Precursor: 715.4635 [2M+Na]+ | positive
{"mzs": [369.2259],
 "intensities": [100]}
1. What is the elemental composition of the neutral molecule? C19H30N4O2
2. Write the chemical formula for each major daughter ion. 369.2259 C19H30N4NaO2+
3. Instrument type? Bruker timsTOF Pro 2
4. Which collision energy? 60 eV
5. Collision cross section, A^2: 272.5
